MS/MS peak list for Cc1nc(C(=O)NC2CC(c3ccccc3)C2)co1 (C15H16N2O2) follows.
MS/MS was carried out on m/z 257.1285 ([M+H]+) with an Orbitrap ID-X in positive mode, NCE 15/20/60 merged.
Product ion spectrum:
0-5%: 115.054
5-30%: 127.050 116.062 257.129 129.070
30-100%: 131.085 91.054
